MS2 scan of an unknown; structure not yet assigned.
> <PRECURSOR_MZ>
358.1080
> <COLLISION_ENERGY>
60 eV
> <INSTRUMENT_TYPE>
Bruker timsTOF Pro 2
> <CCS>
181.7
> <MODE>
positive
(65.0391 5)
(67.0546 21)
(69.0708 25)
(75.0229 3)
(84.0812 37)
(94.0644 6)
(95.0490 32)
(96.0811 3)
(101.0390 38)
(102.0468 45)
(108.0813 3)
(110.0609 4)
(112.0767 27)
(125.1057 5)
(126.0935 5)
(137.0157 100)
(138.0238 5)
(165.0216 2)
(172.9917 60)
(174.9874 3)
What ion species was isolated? [M+H]+. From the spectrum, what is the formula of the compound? C16H21Cl2N3O2. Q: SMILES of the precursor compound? CNC(=O)C1CCCC1NC(=O)NC(C)c1ccc(Cl)cc1Cl.
